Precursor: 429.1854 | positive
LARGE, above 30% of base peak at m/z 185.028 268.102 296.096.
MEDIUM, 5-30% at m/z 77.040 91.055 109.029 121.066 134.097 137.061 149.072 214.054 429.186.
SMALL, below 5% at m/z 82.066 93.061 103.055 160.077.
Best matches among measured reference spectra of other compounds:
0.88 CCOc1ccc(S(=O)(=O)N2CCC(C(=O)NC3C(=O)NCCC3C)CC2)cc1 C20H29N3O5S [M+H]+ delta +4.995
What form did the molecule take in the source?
[M+H]+
What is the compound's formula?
C23H28N2O4S
Best-matching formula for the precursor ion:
C23H29N2O4S+
RDB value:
11
Detected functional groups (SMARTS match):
amide; sulfonamide; benzene ring; piperidine
SMILES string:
C=CCN(C(=O)C1CCN(S(=O)(=O)c2ccc(OCC)cc2)CC1)c1ccccc1
Instrument:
Bruker timsTOF Pro 2
Energy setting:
20/40/60 eV combined
CCS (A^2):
202.2
